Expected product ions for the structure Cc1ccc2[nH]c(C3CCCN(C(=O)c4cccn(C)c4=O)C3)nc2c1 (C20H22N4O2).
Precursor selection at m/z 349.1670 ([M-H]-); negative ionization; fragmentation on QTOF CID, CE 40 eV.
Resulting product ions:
131.061 11 C8H7N2-
144.070 7 C9H8N2-
145.077 9 C9H9N2-
157.077 19 C10H9N2-
163.051 7 C8H7N2O2-
183.092 11 C12H11N2-
184.090 8 C11H10N3-
185.109 12 C12H13N2-
212.120 97 C13H14N3-
214.135 21 C13H16N3-
264.115 4
281.178 27 C17H21N4-
294.125 5 C17H16N3O2-
321.173 4 C19H21N4O-
333.136 15 C19H17N4O2-
349.169 100 C20H21N4O2-
